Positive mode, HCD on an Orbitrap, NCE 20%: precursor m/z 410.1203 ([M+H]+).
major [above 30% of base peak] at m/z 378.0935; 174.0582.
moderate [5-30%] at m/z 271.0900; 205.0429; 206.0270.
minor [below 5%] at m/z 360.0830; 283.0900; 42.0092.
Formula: C18H23N3O4S2
Smiles: COC1(CNC(=O)c2csc(-c3ccccc3)n2)CCN(S(C)(=O)=O)CC1
